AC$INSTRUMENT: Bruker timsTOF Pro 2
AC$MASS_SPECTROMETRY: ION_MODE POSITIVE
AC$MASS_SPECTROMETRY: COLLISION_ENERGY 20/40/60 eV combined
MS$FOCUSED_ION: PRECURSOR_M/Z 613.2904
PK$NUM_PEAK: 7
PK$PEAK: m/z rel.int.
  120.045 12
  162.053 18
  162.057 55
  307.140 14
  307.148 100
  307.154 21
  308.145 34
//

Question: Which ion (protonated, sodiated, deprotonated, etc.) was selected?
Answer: [2M+H]+
Question: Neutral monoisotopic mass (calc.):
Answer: 306.1402
Question: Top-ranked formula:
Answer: C16H22N2O2S
Question: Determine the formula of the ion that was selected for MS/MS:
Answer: C32H45N4O4S2+
Question: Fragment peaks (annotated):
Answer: 307.148 C16H23N2O2S+; 162.053 C9H8NO2+; 120.045 C7H6NO+
Question: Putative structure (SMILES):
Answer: CSC1CCCCC1NC(=O)c1ccc(NC(C)=O)cc1
Question: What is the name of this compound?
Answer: 4-acetamido-N-[2-(methylsulfanyl)cyclohexyl]benzamide
